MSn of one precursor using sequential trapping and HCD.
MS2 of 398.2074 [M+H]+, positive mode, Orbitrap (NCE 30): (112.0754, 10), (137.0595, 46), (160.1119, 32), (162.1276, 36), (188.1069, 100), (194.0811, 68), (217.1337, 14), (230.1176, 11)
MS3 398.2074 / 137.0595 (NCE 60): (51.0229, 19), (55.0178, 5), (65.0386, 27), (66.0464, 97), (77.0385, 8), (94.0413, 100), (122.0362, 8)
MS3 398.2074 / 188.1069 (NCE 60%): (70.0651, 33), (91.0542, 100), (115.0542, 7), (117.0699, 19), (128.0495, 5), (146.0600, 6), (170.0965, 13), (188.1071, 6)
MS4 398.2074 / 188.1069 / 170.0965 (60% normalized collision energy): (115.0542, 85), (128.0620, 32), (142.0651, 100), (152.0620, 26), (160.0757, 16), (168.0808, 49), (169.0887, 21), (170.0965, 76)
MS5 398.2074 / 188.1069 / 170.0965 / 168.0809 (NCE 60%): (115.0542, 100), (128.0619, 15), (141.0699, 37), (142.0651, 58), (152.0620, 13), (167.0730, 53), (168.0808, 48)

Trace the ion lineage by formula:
C22H28N3O4+, minus C14H19N3O2 gives C8H9O2+
C22H28N3O4+, minus C10H14N2O3 gives C12H14NO+, minus H2O gives C12H12N+, minus H2 gives C12H10N+
Question: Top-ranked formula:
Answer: C22H27N3O4
Question: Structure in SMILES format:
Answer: COc1cc(CNC(=O)N2CCCC2Cc2ccccc2)ccc1OCC(N)=O
Question: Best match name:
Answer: 2-benzyl-N-{[4-(carbamoylmethoxy)-3-methoxyphenyl]methyl}pyrrolidine-1-carboxamide
